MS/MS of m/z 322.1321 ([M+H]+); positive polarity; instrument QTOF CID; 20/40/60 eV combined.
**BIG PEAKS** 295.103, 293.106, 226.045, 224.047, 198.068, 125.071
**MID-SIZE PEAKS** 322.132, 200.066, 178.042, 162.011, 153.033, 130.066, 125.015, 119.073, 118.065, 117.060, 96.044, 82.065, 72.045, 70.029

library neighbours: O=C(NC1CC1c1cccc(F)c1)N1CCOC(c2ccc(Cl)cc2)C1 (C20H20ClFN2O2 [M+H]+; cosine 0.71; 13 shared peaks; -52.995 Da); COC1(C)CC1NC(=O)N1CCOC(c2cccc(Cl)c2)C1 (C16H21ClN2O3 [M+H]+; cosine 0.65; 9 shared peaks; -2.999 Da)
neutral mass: 321.1244
candidate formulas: C16H20ClN3O2 (+1.3 ppm), C10H21F2NO8 (+4.0 ppm), C17H15N5O2 (+7.0 ppm), C12H16ClN9 (+9.7 ppm); 46 CHNOPSFCl formulas within 10 ppm
formula: C16H20ClN3O2
fragments: 293.106 C15H18ClN2O2+, 224.047 C11H11ClNO2+, 198.068 C10H13ClNO+, 125.071 C6H9N2O+, 70.029 C3H4NO+
diagnostic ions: 125.015 = chlorobenzyl
name: (2S)-N-[(1R,5S,6R)-3-azabicyclo[3.1.0]hexan-6-yl]-2-(4-chlorophenyl)morpholine-4-carboxamide
smiles: O=C(NC1C2CNCC21)N1CCOC(c2ccc(Cl)cc2)C1
